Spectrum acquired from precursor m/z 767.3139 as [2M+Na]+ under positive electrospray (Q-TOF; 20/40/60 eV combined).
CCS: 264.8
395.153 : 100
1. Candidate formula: C19H24N4O2S
2. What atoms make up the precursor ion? C38H48N8NaO4S2+
3. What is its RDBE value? 10
